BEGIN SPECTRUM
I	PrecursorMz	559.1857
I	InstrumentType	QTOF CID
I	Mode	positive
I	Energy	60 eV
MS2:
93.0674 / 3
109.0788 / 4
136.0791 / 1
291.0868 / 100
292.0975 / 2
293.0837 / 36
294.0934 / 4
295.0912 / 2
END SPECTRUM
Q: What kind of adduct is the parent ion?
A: [2M+Na]+
Q: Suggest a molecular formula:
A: C13H17ClN2O2
Q: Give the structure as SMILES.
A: CC(C)(CNC(=O)Cc1ccccc1Cl)C(N)=O
